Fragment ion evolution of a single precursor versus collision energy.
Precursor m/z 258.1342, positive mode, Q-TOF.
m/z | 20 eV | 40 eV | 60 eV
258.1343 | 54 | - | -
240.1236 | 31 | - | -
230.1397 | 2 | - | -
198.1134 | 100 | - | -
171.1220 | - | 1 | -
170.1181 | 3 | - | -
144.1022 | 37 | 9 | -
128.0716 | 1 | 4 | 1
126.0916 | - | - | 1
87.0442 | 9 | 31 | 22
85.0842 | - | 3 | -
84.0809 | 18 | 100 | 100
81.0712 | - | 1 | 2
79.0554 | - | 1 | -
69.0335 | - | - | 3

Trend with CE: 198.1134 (C10H16NO3+) dominant early, 84.0809 (C5H10N+) dominant late.
Question: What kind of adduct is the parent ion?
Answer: [M+H]+
Question: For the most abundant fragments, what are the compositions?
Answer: 240.1236 C12H18NO4+; 198.1134 C10H16NO3+; 144.1022 C7H14NO2+; 87.0442 C4H7O2+; 84.0809 C5H10N+
Question: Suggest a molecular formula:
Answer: C12H19NO5
Question: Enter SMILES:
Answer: O=C(O)CC1CCCCN1C(=O)C1COCCO1
